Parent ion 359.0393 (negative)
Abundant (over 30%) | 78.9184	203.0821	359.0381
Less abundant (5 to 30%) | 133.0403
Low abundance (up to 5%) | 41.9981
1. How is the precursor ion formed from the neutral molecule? [M-H]-
2. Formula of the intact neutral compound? C17H17BrN2O2
3. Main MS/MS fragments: 203.0821 C11H11N2O2-; 133.0403 C7H5N2O-; 78.9184 Br-
4. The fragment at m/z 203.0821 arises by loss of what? C6H5Br
5. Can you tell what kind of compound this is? Anilides
6. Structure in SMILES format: CCCC(=O)Nc1cccc(NC(=O)c2ccccc2Br)c1
7. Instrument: Orbitrap ID-X
8. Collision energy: stepped or merged NCE 20/30/60
